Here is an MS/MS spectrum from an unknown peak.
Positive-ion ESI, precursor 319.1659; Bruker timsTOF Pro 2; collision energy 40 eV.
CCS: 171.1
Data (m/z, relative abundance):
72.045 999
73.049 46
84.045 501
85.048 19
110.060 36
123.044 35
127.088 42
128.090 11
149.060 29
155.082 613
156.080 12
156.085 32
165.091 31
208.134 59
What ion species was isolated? [M+H]+. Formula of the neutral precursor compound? C17H22N2O4. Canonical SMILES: CC1(C)Cc2cccc(OCCNC(=O)C3CCC(=O)N3)c2O1.
